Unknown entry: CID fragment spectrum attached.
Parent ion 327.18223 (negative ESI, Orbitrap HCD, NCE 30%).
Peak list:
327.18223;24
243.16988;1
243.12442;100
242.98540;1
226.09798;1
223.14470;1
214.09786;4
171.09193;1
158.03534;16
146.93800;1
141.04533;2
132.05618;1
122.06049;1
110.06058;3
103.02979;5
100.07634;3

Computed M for [M-H]-: 327.18223 + 1.0073 = 328.1895
A 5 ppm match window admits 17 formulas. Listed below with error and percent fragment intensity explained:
C18H24N4O2 -1.3 ppm, 97%
C13H25ClN8 +1.3 ppm, 90%
C9H26FN8O2P -1.6 ppm, 81%
C11H21FN10O +3.4 ppm, 84%
C11H29FN6S2 +4.8 ppm, 85%
The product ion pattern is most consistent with C18H24N4O2 (mass error -1.3 ppm, RDBE 9).
Going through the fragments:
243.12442 C13H15N4O-, loss of C5H8O
214.09786 C12H12N3O-, loss of C6H11NO
158.03534 C8H4N3O-, loss of C10H19NO
110.06058 C6H8NO-, loss of C12H15N3O
103.02979 C6H3N2-, loss of C12H20N2O2
Formula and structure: C18H24N4O2; CCC(C)C(=O)N1CCCC(C(=O)NCc2ccnc(C#N)c2)C1
